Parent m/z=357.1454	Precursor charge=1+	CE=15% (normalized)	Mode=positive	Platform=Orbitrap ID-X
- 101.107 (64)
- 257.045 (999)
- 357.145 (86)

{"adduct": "[M+H]+", "formula": "C20H24N2S2", "smiles": "CN1CCN(C2Cc3ccccc3Sc3ccc(SC)cc32)CC1"}
